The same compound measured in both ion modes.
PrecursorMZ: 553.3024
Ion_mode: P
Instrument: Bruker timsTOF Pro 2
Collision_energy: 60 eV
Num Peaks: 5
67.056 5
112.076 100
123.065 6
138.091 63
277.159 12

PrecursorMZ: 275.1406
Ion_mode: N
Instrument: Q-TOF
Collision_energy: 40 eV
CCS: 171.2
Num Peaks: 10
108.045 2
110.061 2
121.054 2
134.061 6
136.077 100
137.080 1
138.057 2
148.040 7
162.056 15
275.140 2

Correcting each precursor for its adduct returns 276.1476 from 553.3024 as [2M+H]+, 276.1479 from 275.1406 as [M-H]-.
{"formula": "C15H20N2O3", "fragments": "from the [2M+H]+ precursor, 138.091 C8H12NO+, 112.076 C6H10NO+, 67.056 C5H7+", "smiles": "Cc1ccc(NC(=O)C2CCCCC(=O)N2)c(C)c1O"}
